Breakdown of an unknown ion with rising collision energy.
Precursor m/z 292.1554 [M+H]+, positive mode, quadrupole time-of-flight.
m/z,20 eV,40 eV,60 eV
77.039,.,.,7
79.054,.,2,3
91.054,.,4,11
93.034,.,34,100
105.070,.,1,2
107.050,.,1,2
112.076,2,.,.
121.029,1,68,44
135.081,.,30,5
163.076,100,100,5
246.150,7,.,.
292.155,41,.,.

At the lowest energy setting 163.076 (C10H11O2+) is the base peak; at the highest, 93.034 (C6H5O+) is.
Fragments	163.076 C10H11O2+; 135.081 C9H11O+; 121.029 C7H5O2+; 93.034 C6H5O+; 91.054 C7H7+
Formula	C16H21NO4
Smiles	CCCOc1cccc(C(=O)N2CCC(C)(C(=O)O)C2)c1
